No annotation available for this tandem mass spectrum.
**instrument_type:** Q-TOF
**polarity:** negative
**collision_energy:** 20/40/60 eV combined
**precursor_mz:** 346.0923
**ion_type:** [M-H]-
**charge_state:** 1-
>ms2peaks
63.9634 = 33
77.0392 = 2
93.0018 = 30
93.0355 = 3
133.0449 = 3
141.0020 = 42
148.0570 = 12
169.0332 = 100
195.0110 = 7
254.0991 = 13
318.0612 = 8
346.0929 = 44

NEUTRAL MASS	347.0991
FRAGMENTS	254.0991 C16H13FNO-, 169.0332 C8H9O2S-, 141.0020 C6H5O2S-, 93.0018 C2H5O2S-, 63.9634 O2S-
FORMULA	C18H18FNO3S
GROUPS	amide, benzene ring, aryl fluoride
NAME	2-(ethanesulfonyl)-N-(5-fluoro-2,3-dihydro-1H-inden-1-yl)benzamide
SMILES	CCS(=O)(=O)c1ccccc1C(=O)NC1CCc2cc(F)ccc21
